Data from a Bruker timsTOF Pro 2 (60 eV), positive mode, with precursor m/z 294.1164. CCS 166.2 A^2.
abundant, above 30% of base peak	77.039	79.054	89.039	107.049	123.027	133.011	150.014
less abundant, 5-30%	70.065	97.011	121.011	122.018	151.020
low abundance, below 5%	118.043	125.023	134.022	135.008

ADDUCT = [M+H]+
NEUTRAL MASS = 293.1086
FORMULA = C15H19NO3S
RDBE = 7
SMILES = CC(CN(C(=O)C1CC1c1ccsc1)C1CC1)C(=O)O
